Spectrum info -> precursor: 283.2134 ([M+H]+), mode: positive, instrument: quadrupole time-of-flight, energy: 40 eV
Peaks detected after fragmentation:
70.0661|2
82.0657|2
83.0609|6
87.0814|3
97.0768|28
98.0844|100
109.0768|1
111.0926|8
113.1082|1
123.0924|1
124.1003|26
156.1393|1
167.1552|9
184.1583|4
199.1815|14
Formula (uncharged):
C14H26N4O2
Candidate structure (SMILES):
COC(CN1CCN(C)C(c2nc(C)no2)C1)C(C)C
